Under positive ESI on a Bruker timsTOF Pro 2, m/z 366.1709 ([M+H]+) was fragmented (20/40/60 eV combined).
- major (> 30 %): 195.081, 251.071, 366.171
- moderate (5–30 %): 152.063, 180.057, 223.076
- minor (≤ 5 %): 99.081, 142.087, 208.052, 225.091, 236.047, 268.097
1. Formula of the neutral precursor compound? C22H23NO4
2. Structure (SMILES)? COc1ccc2c(-c3ccccc3)c(C(=O)NC(C)C3CCCO3)oc2c1
3. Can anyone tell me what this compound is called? 6-methoxy-N-[1-(oxolan-2-yl)ethyl]-3-phenyl-1-benzofuran-2-carboxamide
